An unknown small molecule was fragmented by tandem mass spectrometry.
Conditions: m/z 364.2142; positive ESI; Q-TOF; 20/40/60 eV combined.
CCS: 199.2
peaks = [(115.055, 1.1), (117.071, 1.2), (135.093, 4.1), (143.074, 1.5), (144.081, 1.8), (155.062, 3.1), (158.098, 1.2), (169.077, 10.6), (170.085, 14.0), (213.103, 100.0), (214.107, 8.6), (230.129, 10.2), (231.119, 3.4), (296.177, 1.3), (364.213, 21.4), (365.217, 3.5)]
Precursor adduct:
[M+H]+
Neutral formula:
C21H25N5O
Output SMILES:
N1(C(=O)c2cc(C)n(-c3cc(C)cc(C)c3)n2)CCCCC1c1cn[nH]c1
